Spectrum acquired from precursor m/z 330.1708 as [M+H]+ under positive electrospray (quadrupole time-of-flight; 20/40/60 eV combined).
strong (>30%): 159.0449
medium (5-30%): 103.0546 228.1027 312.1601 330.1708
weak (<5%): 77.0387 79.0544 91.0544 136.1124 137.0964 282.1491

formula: C19H23NO4
smiles: Cc1ccc2oc(C(=O)N3CCCC3C3COCCC3O)cc2c1
